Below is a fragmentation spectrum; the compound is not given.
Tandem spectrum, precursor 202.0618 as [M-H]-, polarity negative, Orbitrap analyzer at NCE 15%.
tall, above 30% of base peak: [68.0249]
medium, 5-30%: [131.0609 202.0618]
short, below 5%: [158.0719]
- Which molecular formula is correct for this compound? C10H9N3O2
- Give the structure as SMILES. O=C(O)c1ccccc1Cn1cncn1
